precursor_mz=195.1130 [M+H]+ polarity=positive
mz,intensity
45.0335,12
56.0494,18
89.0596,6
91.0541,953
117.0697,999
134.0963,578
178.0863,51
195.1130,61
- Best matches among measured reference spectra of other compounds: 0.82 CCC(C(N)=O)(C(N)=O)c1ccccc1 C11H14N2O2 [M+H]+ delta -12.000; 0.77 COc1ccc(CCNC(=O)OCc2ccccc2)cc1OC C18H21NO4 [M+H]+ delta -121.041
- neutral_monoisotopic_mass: 194.1055
- Based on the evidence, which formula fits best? C10H14N2O2
- MS2 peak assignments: 178.0863 C10H12NO2+, 134.0963 C9H12N+, 117.0697 C9H9+, 91.0541 C7H7+
- Structurally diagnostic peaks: 91.0541 = benzyl/tropylium
- Ring/double-bond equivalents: 5
- Present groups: primary amine; carbamate; benzene ring
- What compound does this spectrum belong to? Solriamfetol
- Best-matching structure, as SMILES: C(OC(N)=O)C(N)Cc1ccccc1
- Instrument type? Orbitrap ID-X
- Collision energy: NCE 20%
